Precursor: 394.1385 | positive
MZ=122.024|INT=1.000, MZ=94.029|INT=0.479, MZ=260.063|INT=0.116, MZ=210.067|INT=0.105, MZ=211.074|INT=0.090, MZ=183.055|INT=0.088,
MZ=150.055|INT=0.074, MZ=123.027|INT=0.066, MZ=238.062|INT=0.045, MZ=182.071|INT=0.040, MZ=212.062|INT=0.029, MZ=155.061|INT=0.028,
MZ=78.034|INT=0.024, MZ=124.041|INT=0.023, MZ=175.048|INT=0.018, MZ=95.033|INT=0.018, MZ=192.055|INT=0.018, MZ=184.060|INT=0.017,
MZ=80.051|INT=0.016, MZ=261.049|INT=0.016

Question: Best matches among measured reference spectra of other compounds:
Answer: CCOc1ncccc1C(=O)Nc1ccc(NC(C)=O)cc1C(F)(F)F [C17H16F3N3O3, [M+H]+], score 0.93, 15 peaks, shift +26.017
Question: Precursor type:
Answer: [M+H]+
Question: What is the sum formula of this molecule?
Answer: C19H18F3N3O3
Question: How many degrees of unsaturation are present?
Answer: 11
Question: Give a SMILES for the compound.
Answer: O(CC)c1ncccc1C(=O)Nc1ccc(NC(=O)C2CC2)cc1C(F)(F)F
Question: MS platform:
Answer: Bruker timsTOF Pro 2
Question: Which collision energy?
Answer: 60 eV
Question: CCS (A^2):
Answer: 190.3
